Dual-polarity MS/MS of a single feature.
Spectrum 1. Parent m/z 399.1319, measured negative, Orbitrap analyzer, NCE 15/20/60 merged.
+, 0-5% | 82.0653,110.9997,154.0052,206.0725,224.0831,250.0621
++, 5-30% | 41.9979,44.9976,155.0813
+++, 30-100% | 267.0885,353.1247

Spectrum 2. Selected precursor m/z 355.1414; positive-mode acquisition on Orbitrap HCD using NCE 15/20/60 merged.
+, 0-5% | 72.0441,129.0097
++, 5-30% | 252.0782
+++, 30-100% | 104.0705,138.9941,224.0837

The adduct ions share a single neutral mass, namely 354.1337 from 399.1319 as [M+HCOO]-, 354.1341 from 355.1414 as [M+H]+.
1. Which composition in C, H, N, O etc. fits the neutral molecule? C17H23ClN2O4
2. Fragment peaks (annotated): from the [M+H]+ precursor, 252.0782 C13H15ClNO2+; 224.0837 C12H15ClNO+; 138.9941 C7H4ClO+; 104.0705 C4H10NO2+
3. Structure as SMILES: O=C(CCNC(=O)C(CC(C)C)NC(=O)c1ccc(Cl)cc1)OC
